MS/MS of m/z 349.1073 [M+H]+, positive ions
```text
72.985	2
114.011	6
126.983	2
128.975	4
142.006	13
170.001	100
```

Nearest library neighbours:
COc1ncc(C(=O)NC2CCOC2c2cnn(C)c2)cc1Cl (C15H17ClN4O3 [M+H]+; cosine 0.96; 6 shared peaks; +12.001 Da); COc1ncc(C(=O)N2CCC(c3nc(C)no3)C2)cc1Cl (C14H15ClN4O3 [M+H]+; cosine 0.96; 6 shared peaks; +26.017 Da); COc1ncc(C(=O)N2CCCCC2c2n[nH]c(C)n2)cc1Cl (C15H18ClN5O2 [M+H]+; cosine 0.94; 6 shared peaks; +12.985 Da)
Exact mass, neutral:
348.0989
What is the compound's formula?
C16H17ClN4O3
Write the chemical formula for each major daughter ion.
170.001 C7H5ClNO2+, 142.006 C6H5ClNO+, 114.011 C5H5ClN+
Substructure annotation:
amide, methoxy, pyridine, pyrrolidine, aryl chloride
Structure, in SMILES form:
COc1ncc(C(=O)N2CCC(c3nc(C4CC4)no3)C2)cc1Cl
Instrument:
Bruker timsTOF Pro 2
Collision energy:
40 eV
Collision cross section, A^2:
181.8
